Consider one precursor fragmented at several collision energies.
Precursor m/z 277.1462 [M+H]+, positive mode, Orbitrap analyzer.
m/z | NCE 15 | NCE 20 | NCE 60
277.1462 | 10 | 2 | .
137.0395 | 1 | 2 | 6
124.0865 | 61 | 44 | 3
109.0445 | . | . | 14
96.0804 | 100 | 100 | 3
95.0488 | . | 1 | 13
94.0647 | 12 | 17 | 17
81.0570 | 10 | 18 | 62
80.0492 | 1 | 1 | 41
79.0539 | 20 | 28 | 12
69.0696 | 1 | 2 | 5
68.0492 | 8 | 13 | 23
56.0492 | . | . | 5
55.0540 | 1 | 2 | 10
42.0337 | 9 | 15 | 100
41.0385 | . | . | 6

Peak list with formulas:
124.0865 C6H10N3+; 109.0445 C7H6F+; 68.0492 C4H6N+
Molecular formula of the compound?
C14H17FN4O
2D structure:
c1(C)ccc(F)cc1C(=O)NC(C)(C)c1cn(C)nn1
